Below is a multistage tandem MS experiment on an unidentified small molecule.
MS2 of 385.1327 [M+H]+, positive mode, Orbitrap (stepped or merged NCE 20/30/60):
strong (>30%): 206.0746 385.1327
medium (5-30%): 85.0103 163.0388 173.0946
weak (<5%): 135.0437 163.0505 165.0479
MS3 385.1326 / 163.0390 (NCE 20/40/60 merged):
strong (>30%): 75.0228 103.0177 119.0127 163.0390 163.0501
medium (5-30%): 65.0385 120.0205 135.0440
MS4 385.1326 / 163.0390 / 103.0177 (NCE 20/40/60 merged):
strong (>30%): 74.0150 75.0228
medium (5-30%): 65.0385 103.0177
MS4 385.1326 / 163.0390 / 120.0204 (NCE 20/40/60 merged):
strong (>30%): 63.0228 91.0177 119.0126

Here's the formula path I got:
C19H21N4O3S+, minus C10H14N4S gives C9H7O3+, minus C2H4O2 gives C7H3O+
C19H21N4O3S+, minus C10H14N4S gives C9H7O3+, minus C2H3O gives C7H4O2+
Question: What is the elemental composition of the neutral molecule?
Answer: C19H20N4O3S
Question: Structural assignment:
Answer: n1c(C)cc(C)n1-c1nc(CCNC(=O)c2ccc(C(=O)OC)cc2)cs1
